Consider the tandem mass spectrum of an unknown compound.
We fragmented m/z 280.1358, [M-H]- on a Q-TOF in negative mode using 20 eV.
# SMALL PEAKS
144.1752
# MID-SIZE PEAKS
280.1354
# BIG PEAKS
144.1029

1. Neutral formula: C15H20FNO3
2. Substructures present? carboxylic acid; amide; benzene ring; aryl fluoride
3. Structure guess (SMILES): c1ccc(F)c(CC(=O)NCC(CC)(CC)C(=O)O)c1
